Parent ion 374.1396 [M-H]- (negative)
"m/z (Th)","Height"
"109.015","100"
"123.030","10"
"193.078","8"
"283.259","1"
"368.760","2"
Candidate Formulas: C10H24Cl2FN9O (+1.0 ppm), C18H22ClN5O2 (+1.8 ppm), C16H23F6NS (+3.6 ppm), C14H30ClNO6S (-3.6 ppm), C11H27ClN5O5P (+8.1 ppm); 89 CHNOPSFCl formulas within 10 ppm
Formula: C18H22ClN5O2
Precursor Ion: C18H21ClN5O2-
Fragments: 193.078 C12H14Cl-, 123.030 C4H3N4O-, 109.015 C3HN4O-
Rdbe: 10
Groups: amide; benzene ring; aryl chloride
Smiles: CNC(=O)Cn1cnc(NC(=O)C2(c3cccc(Cl)c3)CCCCC2)n1
Instrument: Bruker timsTOF Pro 2
Collision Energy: 60 eV
Ccs: 191.8
